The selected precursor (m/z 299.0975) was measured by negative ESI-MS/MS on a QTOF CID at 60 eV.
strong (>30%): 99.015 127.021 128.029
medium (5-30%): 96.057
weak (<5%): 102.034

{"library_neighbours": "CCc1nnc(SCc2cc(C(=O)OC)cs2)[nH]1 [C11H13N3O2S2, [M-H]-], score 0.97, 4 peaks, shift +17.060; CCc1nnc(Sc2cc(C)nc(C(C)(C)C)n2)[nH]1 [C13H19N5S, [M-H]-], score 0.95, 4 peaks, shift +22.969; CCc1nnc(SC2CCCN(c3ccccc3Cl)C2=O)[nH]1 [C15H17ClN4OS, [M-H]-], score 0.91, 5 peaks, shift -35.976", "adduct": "[M-H]-", "formula": "C15H16N4OS", "precursor_ion": "C15H15N4OS-", "fragments": "128.029 C4H6N3S-, 99.015 C4H5NS-, 96.057 C4H6N3-", "groups": "thioether; benzene ring", "name": "3-ethyl-5-{[1-(5-phenyl-1,3-oxazol-2-yl)ethyl]sulfanyl}-4H-1,2,4-triazole", "smiles": "CCc1nnc(SC(C)c2ncc(-c3ccccc3)o2)[nH]1"}
